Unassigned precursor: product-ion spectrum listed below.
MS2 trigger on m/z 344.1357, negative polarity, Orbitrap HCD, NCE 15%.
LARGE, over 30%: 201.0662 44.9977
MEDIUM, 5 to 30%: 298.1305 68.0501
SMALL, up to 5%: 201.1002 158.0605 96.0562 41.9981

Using [M+HCOO]-, the arithmetic 344.1357 - 44.9982 gives 299.1375 Da for M.
We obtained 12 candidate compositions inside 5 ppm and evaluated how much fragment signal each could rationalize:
C10H18ClN9 +0.4 ppm, 99%
C10H17F4N5O +1.9 ppm, 99%
C15H17N5O2 -2.4 ppm, 100%
Taking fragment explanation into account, C15H17N5O2 ranks highest (-2.4 ppm; RDBE 10).
Breaking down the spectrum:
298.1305 C15H16N5O2-, loss of formic acid from the adduct (CH2O2)
201.0662 C11H9N2O2-, loss of C5H9N3O2
Each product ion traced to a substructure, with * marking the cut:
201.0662 *C(=O)N1Cc2ccccc2CC1C(N)=O
All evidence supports C15H17N5O2 with the connectivity CCn1nncc1C(=O)N1Cc2ccccc2CC1C(N)=O.
